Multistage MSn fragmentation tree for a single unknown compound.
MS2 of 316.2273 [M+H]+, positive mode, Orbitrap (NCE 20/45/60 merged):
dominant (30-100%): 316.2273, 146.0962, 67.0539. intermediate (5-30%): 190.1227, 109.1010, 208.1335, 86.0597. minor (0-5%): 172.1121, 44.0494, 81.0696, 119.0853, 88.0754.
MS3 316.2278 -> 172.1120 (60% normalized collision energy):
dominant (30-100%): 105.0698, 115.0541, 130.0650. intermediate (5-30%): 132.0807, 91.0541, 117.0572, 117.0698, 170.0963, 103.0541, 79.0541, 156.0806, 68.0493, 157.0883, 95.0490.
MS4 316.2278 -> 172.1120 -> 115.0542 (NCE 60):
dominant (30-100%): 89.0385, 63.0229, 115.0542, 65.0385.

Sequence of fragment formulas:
C20H30NO2+ -(C8H16O2)-> C12H14N+ -(C3H7N)-> C9H7+
1. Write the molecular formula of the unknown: C20H29NO2
2. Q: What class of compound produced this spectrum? Organoheterocyclic compounds / Tetrahydroisoquinolines
3. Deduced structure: OC(COCC1CC2CCC1C2)CN1CCc2ccccc2C1
